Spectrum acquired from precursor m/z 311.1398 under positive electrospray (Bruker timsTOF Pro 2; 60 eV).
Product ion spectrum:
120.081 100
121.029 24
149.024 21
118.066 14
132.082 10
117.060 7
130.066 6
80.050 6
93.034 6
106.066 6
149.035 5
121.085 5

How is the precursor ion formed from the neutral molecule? [M+H]+
What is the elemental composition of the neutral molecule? C18H18N2O3
SMILES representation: O=C(O)c1ccc(C(=O)N2CCC(c3ccncc3)CC2)cc1
Identified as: 4-[4-(pyridin-4-yl)piperidine-1-carbonyl]benzoic acid
